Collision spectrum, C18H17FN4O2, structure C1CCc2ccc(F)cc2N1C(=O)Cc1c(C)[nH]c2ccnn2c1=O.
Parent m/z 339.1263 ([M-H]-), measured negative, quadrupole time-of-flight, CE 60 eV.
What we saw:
BIG PEAKS: 146.0415 [C9H5FN-] 148.0574 [C9H7FN-] 160.0522. MID-SIZE PEAKS: 90.0353 [C6H4N-] 106.0417 131.0376 150.0723 [C9H9FN-]. SMALL PEAKS: 65.0148 65.9978 104.0500 [C7H6N-] 107.0254 126.0339 187.0374 [C9H5N3O2-] 188.0483 [C9H6N3O2-].
Ion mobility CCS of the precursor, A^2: 176.4
